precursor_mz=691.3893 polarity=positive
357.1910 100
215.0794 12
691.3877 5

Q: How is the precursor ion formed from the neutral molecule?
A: [2M+Na]+
Q: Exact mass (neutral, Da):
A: 334.2005
Q: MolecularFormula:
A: C17H26N4O3
Q: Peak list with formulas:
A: 215.0794 C10H12N2NaO2+
Q: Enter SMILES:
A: Cc1nc(C(C)(C)C)[nH]c(=O)c1C(=O)N1CC2OCCN(C)C2C1
Q: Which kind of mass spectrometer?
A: Bruker timsTOF Pro 2
Q: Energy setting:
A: stepped 20/40/60 eV
Q: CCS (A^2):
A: 267.8
